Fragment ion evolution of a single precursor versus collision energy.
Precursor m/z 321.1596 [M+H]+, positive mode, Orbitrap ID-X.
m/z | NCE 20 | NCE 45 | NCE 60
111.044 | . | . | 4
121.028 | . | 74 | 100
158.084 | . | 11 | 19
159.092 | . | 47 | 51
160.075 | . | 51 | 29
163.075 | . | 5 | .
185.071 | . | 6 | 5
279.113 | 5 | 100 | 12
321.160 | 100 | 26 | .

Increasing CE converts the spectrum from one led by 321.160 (C20H21N2O2+) to one led by 121.028 (C7H5O2+).
FORMULA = C20H20N2O2
SMILES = c1(C)ccc2c(NC(=O)c3ccc(OC(C)C)cc3)cccc2n1
NAME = 4-isopropoxy-N-(2-methylquinolin-5-yl)benzamide
